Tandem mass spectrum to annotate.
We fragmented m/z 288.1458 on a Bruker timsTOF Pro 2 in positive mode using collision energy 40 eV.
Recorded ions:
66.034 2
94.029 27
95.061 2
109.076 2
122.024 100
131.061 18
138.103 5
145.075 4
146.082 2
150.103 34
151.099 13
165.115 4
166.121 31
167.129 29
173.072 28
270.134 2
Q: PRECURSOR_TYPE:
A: [M+H]+
Q: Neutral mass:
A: 287.1382
Q: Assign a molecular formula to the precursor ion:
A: C14H18N5O2+
Q: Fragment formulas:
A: 167.129 C8H15N4+; 150.103 C8H12N3+; 131.061 C8H7N2+; 122.024 C6H4NO2+; 94.029 C5H4NO+
Q: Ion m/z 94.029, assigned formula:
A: C5H4NO+
Q: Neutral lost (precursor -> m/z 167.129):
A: C6H3NO2
Q: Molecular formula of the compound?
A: C14H17N5O2
Q: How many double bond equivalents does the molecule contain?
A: 9
Q: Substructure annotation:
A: amide; phenol; aniline nitrogen; pyridine; pyrimidine
Q: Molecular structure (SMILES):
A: Cc1cc(CNC(=O)c2ccc(O)nc2)nc(N(C)C)n1
